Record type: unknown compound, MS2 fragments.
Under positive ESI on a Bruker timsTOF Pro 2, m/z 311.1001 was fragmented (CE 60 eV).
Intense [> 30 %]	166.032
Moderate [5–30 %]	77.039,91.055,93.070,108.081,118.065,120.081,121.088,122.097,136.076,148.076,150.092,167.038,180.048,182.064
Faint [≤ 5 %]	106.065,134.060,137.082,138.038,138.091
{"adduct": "[M+H]+", "formula": "C13H18N4OS2", "smiles": "CCNc1nnc(SCc2ncc(C)c(OC)c2C)s1"}
